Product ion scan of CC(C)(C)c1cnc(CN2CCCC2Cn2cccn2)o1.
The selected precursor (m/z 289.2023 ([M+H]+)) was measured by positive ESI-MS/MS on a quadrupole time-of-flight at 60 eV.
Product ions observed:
68.0495 5 C4H6N+
69.0700 4 C5H9+
77.0385 5 C6H5+
79.0542 6 C6H7+
80.0500 9 C5H6N+
81.0574 12 C5H7N+
84.0812 3 C5H10N+
94.0654 12 C6H8N+
96.0813 100 C6H10N+
Ion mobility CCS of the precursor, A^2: 171.6
